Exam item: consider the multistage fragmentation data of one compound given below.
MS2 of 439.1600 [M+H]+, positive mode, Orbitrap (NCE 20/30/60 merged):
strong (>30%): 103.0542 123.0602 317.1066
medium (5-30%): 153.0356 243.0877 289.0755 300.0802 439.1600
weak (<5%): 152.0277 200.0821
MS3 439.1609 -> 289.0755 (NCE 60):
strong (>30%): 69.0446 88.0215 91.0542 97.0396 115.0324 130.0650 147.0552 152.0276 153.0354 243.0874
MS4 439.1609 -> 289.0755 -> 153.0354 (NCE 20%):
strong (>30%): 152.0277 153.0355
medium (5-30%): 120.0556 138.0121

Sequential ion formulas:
C23H24FN4O2S+ -(C10H11F)-> C13H13N4O2S+ -(C7H6NO2)-> C6H7N3S+
1. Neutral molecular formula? C23H23FN4O2S
2. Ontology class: Benzene and substituted derivatives / Benzoic acids and derivatives
3. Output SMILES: CC(NC(=O)c1ccc(Oc2nccnc2N2CCSCC2)cc1)c1ccc(F)cc1
